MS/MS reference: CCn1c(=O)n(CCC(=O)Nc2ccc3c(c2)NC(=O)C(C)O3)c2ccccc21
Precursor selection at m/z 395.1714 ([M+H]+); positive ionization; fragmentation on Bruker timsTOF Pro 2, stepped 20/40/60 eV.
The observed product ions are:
SMALL, below 5%: 147.092; 395.172
MEDIUM, 5-30%: 119.061; 147.056; 163.087; 215.082
LARGE, above 30% of base peak: 175.087; 217.098
CCS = 202.9
